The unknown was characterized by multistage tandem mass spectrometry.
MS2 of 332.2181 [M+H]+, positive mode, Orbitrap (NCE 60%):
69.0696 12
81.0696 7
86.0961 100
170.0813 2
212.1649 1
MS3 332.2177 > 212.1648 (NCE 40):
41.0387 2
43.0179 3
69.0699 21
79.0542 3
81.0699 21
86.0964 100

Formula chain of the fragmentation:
C15H30N3O5+ -(C3H8N2O3)-> C12H22NO2+
FORMULA: C15H29N3O5
SMILES: N(C(=O)C(CC(C)C)C(O)C(=O)NO)C(C(=O)NC)C(C)(C)C
NAME: Marimastat
